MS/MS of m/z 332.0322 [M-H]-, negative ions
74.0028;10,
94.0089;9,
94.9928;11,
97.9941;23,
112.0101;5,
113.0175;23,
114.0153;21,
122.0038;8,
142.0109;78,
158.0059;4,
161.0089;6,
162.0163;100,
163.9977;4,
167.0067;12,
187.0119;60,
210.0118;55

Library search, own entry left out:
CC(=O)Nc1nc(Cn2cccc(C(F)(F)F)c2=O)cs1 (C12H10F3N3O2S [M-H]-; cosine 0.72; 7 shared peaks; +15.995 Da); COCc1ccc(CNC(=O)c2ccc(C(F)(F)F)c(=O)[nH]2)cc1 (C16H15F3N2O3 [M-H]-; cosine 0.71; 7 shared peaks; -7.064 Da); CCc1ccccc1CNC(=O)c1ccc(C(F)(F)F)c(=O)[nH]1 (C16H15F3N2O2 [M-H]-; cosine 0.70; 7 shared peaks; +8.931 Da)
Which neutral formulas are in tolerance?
C12H10F3N3O3S (-0.1 ppm), C15H9F2N3O2S (+3.4 ppm), C12H13ClF5NS (+5.2 ppm), C20H9F2NS (-8.7 ppm); 95 CHNOPSFCl formulas within 10 ppm
Chemical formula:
C12H10F3N3O3S
What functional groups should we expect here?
amide; alcohol; pyridine; thiazole; trifluoromethyl
Can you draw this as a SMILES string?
O=C(Nc1nc(CCO)cs1)c1c[nH]c(=O)c(C(F)(F)F)c1
Which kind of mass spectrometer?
Bruker timsTOF Pro 2
Energy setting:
60 eV
CCS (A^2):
182.8
